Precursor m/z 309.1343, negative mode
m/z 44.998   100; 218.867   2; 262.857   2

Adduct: [M+HCOO]-
What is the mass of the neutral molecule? 264.1362
Which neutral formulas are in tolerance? C15H20O4 (-0.2 ppm), C13H22F2OS (+0.6 ppm), C9H21N4O3P (+3.7 ppm), C8H17F5N4 (-4.7 ppm); 8 CHNOPSFCl formulas within 5 ppm
Provide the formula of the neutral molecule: C15H20O4
Note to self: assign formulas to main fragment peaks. 44.998 CHO2-
Assigned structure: C=CC1(C)CC(O)C2C(=C)C(=O)OC2C1C(=C)CO
Molecule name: Dehydromelitensin
List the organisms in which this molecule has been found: Centaurea aspera, Onopordum myriacanthum, Onopordum corymbosum and others
Instrument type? Orbitrap ID-X
CE: merged NCE 15/20/60
